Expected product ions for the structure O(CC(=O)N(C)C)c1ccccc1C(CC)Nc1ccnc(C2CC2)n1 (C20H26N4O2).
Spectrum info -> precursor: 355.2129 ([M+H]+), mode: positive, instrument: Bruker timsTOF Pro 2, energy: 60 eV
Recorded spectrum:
87.069:9%
91.055:100%
105.071:14%
107.050:12%
117.071:11%
119.055:42%
119.086:15%
132.057:8%
133.066:11%
134.073:9%
136.088:75%
147.081:35%
Collision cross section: 190.6
